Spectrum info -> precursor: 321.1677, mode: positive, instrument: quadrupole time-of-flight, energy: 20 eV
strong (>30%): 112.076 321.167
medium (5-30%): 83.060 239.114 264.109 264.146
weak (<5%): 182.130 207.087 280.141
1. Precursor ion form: [M+H]+
2. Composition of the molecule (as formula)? C14H20N6O3
3. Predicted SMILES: Cc1nonc1C(=O)NCC1OCCN(C)C1c1cncn1C
